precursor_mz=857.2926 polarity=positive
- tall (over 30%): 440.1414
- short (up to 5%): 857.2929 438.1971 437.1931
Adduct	[2M+Na]+
Formula	C24H23N3O2S
Instrument	Bruker timsTOF Pro 2
Collision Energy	20 eV
Ccs	283.8
